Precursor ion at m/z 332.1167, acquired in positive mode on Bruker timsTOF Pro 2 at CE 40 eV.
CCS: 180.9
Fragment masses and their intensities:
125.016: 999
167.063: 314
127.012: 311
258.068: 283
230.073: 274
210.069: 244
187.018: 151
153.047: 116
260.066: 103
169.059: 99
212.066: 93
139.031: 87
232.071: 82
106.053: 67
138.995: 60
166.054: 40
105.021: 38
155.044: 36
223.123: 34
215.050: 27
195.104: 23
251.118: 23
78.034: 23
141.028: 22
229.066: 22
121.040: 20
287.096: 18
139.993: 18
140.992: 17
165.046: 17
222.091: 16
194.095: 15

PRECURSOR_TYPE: [M+H]+. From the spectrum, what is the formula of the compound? C17H18ClN3O2. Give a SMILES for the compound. C(=O)(NCC(C)(C)c1cccc(Cl)c1)c1ccc(C(N)=O)nc1.
